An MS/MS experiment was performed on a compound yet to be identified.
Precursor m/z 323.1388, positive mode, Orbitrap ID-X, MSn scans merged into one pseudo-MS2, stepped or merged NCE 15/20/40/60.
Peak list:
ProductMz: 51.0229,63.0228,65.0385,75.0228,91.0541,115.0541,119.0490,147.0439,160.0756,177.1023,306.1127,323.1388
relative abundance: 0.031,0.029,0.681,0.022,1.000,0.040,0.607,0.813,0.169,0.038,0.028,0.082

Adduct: [M+H]+
Fragments: 177.1023 C10H13N2O+; 160.0756 C10H10NO+; 147.0439 C9H7O2+; 119.0490 C8H7O+; 115.0541 C9H7+; 91.0541 C7H7+; 65.0385 C5H5+
Formula: C19H18N2O3
Class: Indoles and derivatives
Groups: amide, phenol, benzene ring, indole
Smiles: O=C(C=Cc1ccc(O)cc1)NCCc1c[nH]c2ccc(O)cc12
Name: N-(p-Coumaroyl) Serotonin
